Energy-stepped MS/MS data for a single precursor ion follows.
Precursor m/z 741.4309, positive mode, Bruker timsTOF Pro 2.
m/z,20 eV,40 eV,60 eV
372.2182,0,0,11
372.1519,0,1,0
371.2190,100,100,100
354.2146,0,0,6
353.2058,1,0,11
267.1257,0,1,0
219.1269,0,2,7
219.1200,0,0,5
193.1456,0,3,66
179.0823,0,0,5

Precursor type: [2M+H]+. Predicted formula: C19H26N6O2. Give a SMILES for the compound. CC1Cc2c(C(=O)N3CCC(c4nncn4C4CC4)CC3)n[nH]c2C(C)O1.
